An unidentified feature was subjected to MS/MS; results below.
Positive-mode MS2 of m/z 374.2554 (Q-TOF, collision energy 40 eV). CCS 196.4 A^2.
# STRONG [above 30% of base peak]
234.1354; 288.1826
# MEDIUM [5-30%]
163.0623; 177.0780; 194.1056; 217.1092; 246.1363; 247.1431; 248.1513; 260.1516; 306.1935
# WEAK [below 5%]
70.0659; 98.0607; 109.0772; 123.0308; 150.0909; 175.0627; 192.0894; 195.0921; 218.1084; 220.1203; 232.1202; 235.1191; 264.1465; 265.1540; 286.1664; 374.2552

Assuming [M+H]+, what neutral mass results? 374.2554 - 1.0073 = 373.2481 Da.
A 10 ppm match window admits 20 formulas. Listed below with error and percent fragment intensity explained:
C20H31N5O2 +0.9 ppm, 98%
C20H39NOS2 +2.2 ppm, 95%
C15H32ClN9 +3.2 ppm, 96%
C18H36N3O3P -3.5 ppm, 93%
C19H36ClN3O2 -4.0 ppm, 93%
In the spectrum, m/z 98.0607 is attributed to C5H8NO+ from C20H31N5O2, which C15H32ClN9 cannot reproduce.
Fragment-based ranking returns C20H31N5O2; error = +0.9 ppm, RDBE = 8.
Diagnostic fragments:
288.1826 C15H22N5O+, loss of C5H10O
260.1516 C13H18N5O+, loss of C7H14O
248.1513 C12H18N5O+, loss of C8H14O
234.1354 C11H16N5O+, loss of C9H16O
177.0780 C8H9N4O+, loss of C12H23NO
Record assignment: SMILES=C1CCCC1OC1CCN(c2nnc(C(=O)N3CCCC3)n2CC=C)CC1; formula=C20H31N5O2
